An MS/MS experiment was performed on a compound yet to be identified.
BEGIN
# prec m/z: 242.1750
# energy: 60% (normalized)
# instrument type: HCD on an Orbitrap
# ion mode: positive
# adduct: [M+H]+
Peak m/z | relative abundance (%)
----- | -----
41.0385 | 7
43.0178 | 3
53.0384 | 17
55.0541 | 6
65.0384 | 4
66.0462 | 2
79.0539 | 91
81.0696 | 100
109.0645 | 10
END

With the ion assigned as [M+H]+, the free molecule has mass 242.1750 - 1.0073 = 241.1677.
One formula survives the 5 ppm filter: C13H23NO3, -0.3 ppm off, RDBE 3.
Subformula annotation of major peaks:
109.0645 C7H9O+, loss of C6H15NO2
81.0696 C6H9+, loss of C7H15NO3
79.0539 C6H7+, loss of C7H17NO3
65.0384 C5H5+, loss of C8H19NO3
55.0541 C4H7+, loss of C9H17NO3
53.0384 C4H5+, loss of C9H19NO3
41.0385 C3H5+, loss of C10H19NO3
Give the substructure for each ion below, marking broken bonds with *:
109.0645 *C(=O)C(C)=CC=CC
81.0696 *C(C)=CC=CC
79.0539 *C(C)=CC=CC
55.0541 *C(*)(C)CC
Everything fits C(C=CC)=C(C)C(=O)NC(CO)C(C)(O)CC, a C13H23NO3 molecule.
